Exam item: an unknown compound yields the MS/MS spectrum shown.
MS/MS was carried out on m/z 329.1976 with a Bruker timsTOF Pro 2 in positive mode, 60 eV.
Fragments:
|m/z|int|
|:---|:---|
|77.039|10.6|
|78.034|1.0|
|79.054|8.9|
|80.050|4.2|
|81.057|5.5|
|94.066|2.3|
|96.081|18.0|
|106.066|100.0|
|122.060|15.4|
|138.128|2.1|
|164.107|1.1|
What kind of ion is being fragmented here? [M+H]+
Which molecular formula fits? C18H24N4O2
Compound: N-{[4-(carbamoylamino)phenyl]methyl}-2,5-dimethyl-1-(propan-2-yl)-1H-pyrrole-3-carboxamide
Structure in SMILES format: Cc1cc(C(=O)NCc2ccc(NC(N)=O)cc2)c(C)n1C(C)C
